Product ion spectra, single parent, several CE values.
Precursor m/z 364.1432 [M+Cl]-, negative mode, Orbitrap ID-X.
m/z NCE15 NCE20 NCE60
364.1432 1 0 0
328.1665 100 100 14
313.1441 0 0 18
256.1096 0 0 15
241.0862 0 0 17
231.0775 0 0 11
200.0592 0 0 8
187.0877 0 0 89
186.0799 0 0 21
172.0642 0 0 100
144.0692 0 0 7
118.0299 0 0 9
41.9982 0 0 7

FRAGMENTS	328.1665 C18H22N3O3-; 313.1441 C17H19N3O3-; 256.1096 C14H14N3O2-; 187.0877 C11H11N2O-
FORMULA	C18H23N3O3
SMILES	COc1cccc(-c2nc(C(=O)N3CCOCC3(C)C)c(C)[nH]2)c1
